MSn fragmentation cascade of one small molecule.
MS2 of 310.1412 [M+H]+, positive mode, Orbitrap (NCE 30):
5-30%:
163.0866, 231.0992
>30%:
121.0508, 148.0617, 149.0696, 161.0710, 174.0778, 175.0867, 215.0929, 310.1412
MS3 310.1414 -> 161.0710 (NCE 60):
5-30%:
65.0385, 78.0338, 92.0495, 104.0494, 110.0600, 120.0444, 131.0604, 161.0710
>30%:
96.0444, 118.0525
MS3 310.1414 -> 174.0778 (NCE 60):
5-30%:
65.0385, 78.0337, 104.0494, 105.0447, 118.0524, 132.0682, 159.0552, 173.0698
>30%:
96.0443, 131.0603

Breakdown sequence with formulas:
C15H16N7O+ -(C6H7N5)-> C9H9N2O+
C15H16N7O+ -(C7H8N2O)-> C8H8N5+
Q: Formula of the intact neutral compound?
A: C15H15N7O
Q: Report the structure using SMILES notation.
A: CN(C(=O)c1ccccn1)C1CN(c2ccc3nncn3n2)C1
